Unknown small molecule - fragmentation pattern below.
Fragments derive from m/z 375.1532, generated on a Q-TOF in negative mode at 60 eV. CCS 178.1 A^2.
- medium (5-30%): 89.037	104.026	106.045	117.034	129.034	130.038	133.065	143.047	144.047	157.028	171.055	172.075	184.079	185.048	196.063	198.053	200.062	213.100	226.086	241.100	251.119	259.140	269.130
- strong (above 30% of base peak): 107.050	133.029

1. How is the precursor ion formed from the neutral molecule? [M+HCOO]-
2. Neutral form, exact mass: 330.1555
3. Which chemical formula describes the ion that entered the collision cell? C17H22F3N2O4-
4. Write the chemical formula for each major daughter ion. 259.140 C13H18F3N2-; 171.055 C10H7N2O-; 133.029 C8H5O2-; 129.034 C9H5O-; 107.050 C7H7O-
5. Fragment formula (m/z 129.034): C9H5O-
6. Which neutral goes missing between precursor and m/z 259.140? C4H4O4
7. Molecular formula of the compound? C16H21F3N2O2
8. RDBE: 6
9. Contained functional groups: amide, phenol, tertiary amine, benzene ring, trifluoromethyl
10. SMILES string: CC1CN(CC(F)(F)F)CCN(C(=O)Cc2cccc(O)c2)C1
